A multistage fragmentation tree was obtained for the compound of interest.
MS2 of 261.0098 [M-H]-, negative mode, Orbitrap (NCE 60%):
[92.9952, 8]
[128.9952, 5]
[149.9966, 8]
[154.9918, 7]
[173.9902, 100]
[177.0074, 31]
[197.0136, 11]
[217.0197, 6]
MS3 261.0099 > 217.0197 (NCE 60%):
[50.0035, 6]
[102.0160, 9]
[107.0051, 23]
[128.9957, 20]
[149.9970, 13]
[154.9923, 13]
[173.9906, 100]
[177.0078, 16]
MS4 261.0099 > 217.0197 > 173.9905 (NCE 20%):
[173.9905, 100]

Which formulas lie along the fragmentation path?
C7H3F6N2O2- -(CO2)-> C6H3F6N2- -(CH3N2)-> C5F6-
Question: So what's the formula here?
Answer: C7H4F6N2O2
Question: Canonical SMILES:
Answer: Cn1nc(C(F)(F)F)c(C(=O)O)c1C(F)(F)F
